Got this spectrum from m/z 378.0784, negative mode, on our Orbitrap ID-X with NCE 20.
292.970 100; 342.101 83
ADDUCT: [M+Cl]-
FORMULA: C18H18ClN3O2
NEUTRAL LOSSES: ClH (hydrogen chloride) to 342.101
SMILES: CN1C(=O)CCc2cc(NC(=O)NCc3ccc(Cl)cc3)ccc21
